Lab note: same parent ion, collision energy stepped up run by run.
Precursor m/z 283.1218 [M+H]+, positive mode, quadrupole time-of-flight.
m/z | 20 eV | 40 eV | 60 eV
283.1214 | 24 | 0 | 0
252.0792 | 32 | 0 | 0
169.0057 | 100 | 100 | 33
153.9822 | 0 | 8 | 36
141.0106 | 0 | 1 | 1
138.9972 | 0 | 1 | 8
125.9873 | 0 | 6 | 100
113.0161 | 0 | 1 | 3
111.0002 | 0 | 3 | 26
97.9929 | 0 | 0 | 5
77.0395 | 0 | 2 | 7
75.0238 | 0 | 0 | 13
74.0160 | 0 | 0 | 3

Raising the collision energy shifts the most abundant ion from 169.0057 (C8H6ClO2+) to 125.9873 (C6H3ClO+).
- Product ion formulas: 252.0792 C13H15ClNO2+; 169.0057 C8H6ClO2+; 153.9822 C7H3ClO2+; 125.9873 C6H3ClO+; 111.0002 C6H4Cl+; 75.0238 C6H3+
- Anyone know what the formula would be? C14H19ClN2O2
- Molecular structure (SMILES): N1(C(=O)c2c(Cl)cccc2OC)CCCC(NC)C1
